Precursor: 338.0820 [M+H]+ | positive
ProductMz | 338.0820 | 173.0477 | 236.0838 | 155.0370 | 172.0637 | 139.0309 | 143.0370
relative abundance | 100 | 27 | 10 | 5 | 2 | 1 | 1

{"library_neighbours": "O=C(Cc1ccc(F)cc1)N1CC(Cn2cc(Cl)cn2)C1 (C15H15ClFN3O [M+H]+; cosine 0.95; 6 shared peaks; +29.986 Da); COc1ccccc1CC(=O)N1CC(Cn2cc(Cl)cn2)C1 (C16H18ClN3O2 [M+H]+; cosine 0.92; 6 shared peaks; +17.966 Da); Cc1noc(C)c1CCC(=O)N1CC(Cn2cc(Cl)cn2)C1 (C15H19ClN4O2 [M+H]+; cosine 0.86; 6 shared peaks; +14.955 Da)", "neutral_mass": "337.0749", "candidate_formulas": "C16H17Cl2N3O (-0.4 ppm), C10H14F2N5O4P (-1.3 ppm), C13H21FNO2PS2 (+3.5 ppm); 46 CHNOPSFCl formulas within 5 ppm", "formula": "C16H17Cl2N3O", "precursor_ion": "C16H18Cl2N3O+", "fragments": "236.0838 C13H15ClNO+, 155.0370 C7H8ClN2+", "smiles": "O=C(CCc1cccc(Cl)c1)N1CC(Cn2cc(Cl)cn2)C1", "instrument": "Orbitrap ID-X", "collision_energy": "20% (normalized)"}
